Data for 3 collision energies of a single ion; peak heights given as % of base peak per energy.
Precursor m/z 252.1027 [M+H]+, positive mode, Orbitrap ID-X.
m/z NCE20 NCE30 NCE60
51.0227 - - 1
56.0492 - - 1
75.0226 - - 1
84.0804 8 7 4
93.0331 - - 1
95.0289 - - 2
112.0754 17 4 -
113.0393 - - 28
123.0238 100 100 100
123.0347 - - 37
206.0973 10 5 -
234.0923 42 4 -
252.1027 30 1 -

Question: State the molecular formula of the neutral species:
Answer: C13H14FNO3
Question: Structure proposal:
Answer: O=C(O)C1CCCN(C(=O)c2ccc(F)cc2)C1
Question: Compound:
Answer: 1-(4-fluorobenzoyl)piperidine-3-carboxylic Acid
